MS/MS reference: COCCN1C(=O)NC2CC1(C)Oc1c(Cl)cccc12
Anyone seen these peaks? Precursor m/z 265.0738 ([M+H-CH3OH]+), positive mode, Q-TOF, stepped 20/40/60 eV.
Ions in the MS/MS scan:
peakList:
  87.055: 3  # C3H7N2O+
  115.054: 25  # C9H7+
  116.062: 11  # C9H8+
  144.058: 17
  179.027: 100  # C10H8ClO+
  265.075: 26  # C13H14ClN2O2+
Collision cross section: 153.0
